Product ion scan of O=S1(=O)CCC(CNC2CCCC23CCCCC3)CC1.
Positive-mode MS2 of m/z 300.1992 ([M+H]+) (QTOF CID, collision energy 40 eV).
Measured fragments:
ProductMz	Relative intensity
81.070	100
95.086	64
147.048	34
79.055	11
137.133	9
67.054	7
164.075	7
93.071	3
77.039	2
149.045	2
